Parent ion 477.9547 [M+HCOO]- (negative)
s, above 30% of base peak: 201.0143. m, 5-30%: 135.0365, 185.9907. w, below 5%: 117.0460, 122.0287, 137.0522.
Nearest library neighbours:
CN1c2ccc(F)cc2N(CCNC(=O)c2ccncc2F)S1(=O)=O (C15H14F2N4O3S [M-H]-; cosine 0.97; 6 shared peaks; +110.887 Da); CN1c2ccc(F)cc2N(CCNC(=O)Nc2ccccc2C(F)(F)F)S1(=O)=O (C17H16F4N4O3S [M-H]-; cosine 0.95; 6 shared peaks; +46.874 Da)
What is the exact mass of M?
432.9566
Molecular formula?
C14H13BrFN3O3S2
What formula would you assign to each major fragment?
201.0143 C7H6FN2O2S-, 135.0365 C7H4FN2-
What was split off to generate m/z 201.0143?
C8H8BrNO3S
Total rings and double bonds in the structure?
9
What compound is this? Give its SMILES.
CN1c2ccc(F)cc2N(CCNC(=O)c2cc(Br)cs2)S1(=O)=O
Instrument:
Orbitrap ID-X
Which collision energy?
60% (normalized)
